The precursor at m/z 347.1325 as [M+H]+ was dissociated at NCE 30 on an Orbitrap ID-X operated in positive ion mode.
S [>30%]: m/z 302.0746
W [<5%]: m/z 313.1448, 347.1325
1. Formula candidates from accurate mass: C20H18N4S (0.0 ppm), C19H20ClFN2O (+1.2 ppm), C13H24F2O6S (-2.7 ppm), C10H27N4O3PS2 (-2.9 ppm), C19H22O4S (+3.9 ppm); 41 CHNOPSFCl formulas within 5 ppm
2. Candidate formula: C20H18N4S
3. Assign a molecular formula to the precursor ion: C20H19N4S+
4. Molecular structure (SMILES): CCNC(=S)Nc1ccc(-c2nccc3c2[nH]c2ccccc23)cc1
